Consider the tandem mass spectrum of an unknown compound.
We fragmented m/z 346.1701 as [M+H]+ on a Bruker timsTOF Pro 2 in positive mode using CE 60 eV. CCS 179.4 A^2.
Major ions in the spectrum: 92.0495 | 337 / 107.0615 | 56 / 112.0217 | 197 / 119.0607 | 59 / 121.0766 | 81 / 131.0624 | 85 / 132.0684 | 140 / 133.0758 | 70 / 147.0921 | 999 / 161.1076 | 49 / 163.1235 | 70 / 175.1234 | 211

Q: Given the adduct [M+H]+, what is the neutral mass? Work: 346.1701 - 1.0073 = 345.1628 Da.
Formula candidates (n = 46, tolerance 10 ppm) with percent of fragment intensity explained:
C17H23N5OS +1.4 ppm, 100%
C14H24FN5O2S -1.9 ppm, 100%
C15H28N3O2PS -3.4 ppm, 100%
C14H21F2N5O3 +4.6 ppm, 100%
C14H27N5OS2 -8.3 ppm, 100%
Tie-break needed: C17H23N5OS = C14H21F2N5O3 on fragment coverage. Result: C17H23N5OS (+1.4 ppm, RDBE 9).
Breaking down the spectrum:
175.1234 C11H15N2+, loss of C6H9N3OS
147.0921 C9H11N2+, loss of C8H13N3OS
132.0684 C8H8N2+, loss of C9H16N3OS
112.0217 C5H6NS+, loss of C12H18N4O
92.0495 C6H6N+, loss of C11H18N4OS
Bond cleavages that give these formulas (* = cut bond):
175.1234 *Cc1cccnc1N1CCCCC1
112.0217 *C(C)c1nccs1
92.0495 *Cc1cccnc1*
These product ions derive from c1(CNC(=O)NC(C)c2nccs2)cccnc1N1CCCCC1, molecular formula C17H23N5OS.
